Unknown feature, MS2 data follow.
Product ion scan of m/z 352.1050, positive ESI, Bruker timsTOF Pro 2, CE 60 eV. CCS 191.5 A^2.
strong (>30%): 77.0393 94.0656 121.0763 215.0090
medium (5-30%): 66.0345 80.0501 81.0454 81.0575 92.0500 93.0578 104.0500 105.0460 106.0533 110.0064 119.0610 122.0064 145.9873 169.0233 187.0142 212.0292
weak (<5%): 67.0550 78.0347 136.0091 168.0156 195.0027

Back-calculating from [M+H]+, 352.1050 - 1.0073 yields a neutral mass of 351.0977 Da.
We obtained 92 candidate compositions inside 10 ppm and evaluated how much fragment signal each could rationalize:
C12H16F3N5O2S +0.1 ppm, 100%
C13H20F2N3O2PS -1.3 ppm, 100%
C14H20ClF2N3OS -1.8 ppm, 100%
C15H21ClF2NO2P +3.1 ppm, 100%
C15H15F2N5OS +3.4 ppm, 100%
Tie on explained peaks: C15H15F2N5OS vs C12H16F3N5O2S. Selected C15H15F2N5OS at +3.4 ppm, RDBE 10.
Observed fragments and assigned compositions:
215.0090 C8H5F2N2OS+, loss of C7H11N3
212.0292 C8H7FN3OS+, loss of C7H9FN2
187.0142 C7H5F2N2S+, loss of C8H11N3O
169.0233 C7H6FN2S+, loss of C8H10FN3O
121.0763 C7H9N2+, loss of C8H7F2N3OS
104.0500 C7H6N+, loss of C8H10F2N4OS
94.0656 C6H8N+, loss of C9H8F2N4OS
Structural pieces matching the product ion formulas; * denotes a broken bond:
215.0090 *C(=O)c1cc2c(C(F)F)nn(C)c2s1
187.0142 *c1cc2c(C(F)F)nn(C)c2s1
121.0763 *C1CCc2[nH]ncc2C1
Result: 3-(difluoromethyl)-1-methyl-N-(4,5,6,7-tetrahydro-1H-indazol-5-yl)-1H-thieno[2,3-c]pyrazole-5-carboxamide | C15H15F2N5OS | Cn1nc(C(F)F)c2cc(C(=O)NC3CCc4[nH]ncc4C3)sc21
